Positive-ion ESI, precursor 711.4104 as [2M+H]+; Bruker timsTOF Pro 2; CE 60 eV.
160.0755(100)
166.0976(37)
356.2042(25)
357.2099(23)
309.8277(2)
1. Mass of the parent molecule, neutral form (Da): 355.2008
2. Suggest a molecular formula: C19H25N5O2
3. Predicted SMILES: Cc1n[nH]c(C2CCOC2CN(C)C(=O)c2ccc(C3CC3)nc2C)n1
